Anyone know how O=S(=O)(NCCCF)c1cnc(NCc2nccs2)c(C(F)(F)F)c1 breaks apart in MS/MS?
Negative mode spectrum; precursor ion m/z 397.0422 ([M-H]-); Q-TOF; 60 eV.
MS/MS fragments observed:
83.990 43
173.033 43 C7H4F3N2-
184.031 39
204.037 100
216.003 50 C10H3FN3S-
217.011 37
224.044 36
236.010 48 C10H4F2N3S-
CCS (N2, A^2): 181.6
